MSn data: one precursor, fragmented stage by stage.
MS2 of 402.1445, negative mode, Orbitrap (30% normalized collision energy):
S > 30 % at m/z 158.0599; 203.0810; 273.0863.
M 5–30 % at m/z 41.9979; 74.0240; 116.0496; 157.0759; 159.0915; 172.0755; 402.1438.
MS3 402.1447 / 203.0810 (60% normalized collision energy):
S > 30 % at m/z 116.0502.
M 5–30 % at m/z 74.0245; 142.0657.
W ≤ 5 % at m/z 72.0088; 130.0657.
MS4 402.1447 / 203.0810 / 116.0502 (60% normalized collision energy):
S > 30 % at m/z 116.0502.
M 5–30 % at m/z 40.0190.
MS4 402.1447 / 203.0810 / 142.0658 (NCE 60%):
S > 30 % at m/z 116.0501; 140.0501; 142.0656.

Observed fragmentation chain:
C23H20N3O4-, minus C12H9NO2 gives C11H11N2O2-, minus C3H5NO2 gives C8H6N-
C23H20N3O4-, minus C12H9NO2 gives C11H11N2O2-, minus CH3NO2 gives C10H8N-
1. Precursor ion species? [M-H]-
2. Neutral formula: C23H21N3O4
3. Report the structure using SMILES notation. Cc1cc(=O)n(CC(=O)NC(Cc2c[nH]c3ccccc23)C(=O)O)c2ccccc12
